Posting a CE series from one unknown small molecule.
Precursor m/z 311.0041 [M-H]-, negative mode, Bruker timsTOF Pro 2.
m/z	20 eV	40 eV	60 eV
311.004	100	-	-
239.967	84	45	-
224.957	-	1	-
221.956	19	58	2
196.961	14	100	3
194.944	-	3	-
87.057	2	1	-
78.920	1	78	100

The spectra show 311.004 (C12H12BrN2O3-) as the strongest signal at low energy, with 78.920 (Br-) taking its place at high energy.
Exercise: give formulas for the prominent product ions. 239.967 C9H7BrNO2-; 221.956 C9H5BrNO-; 196.961 C8H6BrO-; 78.920 Br-
Formula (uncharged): C12H13BrN2O3
Structure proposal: c1cc(Br)cc2c1OC(C(=O)NCCC(N)=O)C2
What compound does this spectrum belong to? 3-[(5-bromo-2,3-dihydro-1-benzofuran-2-yl)formamido]propanamide
